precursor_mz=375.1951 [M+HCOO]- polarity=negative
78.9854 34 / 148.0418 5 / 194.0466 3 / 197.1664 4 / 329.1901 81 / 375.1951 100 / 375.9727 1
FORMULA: C16H30N2O3S
FRAGMENTS: 329.1901 C16H29N2O3S-, 197.1664 C11H21N2O-, 78.9854 CH3O2S-
NEUTRAL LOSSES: CH2O2 (formic acid from the adduct) to 329.1901
SMILES: CCC1(CC)CCC(NC(=O)N2CCC(S(C)(=O)=O)C2)CC1
INSTRUMENT: Bruker timsTOF Pro 2
COLLISION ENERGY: 20 eV
CCS: 193.7
